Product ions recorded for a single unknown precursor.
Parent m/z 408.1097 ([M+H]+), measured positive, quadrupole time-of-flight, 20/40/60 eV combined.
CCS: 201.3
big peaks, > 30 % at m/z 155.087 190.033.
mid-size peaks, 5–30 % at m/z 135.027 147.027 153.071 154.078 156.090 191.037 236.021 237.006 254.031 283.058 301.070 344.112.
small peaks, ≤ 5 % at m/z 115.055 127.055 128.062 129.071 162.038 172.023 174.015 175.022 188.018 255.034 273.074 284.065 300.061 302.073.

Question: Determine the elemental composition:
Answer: C23H21NO2S2
Question: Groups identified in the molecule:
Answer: amide, benzene ring, thiophene
Question: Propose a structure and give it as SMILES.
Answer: CC(NC(=O)c1sc2ccccc2c1CS(C)=O)c1ccc2ccccc2c1
